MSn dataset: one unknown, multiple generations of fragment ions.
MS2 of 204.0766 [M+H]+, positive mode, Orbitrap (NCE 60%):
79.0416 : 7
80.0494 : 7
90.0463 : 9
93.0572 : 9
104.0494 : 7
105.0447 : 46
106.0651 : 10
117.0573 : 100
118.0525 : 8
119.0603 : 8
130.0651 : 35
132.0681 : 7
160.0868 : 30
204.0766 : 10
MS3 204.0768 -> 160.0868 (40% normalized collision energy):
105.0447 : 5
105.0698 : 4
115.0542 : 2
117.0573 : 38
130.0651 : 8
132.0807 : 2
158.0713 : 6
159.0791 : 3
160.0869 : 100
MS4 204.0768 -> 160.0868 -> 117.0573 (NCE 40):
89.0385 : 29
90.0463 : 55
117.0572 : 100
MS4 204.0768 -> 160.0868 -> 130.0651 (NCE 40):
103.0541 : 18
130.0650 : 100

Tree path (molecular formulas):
C10H10N3O2+ -(CO2)-> C9H10N3+ -(CH3N2)-> C8H7N+
C10H10N3O2+ -(CO2)-> C9H10N3+ -(H2N2)-> C9H8N+
Formula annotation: C10H9N3O2. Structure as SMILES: Cn1nc(-c2ccncc2)cc1C(=O)O.
